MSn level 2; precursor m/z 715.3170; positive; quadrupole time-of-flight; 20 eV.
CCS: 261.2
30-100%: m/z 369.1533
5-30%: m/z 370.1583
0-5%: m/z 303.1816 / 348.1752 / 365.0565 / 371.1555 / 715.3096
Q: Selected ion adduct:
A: [2M+Na]+
Q: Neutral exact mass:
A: 346.1641
Q: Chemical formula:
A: C17H22N4O4
Q: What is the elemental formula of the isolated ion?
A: C34H44N8NaO8+
Q: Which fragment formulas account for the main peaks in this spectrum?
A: 369.1533 C17H22N4NaO4+
Q: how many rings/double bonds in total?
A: 9
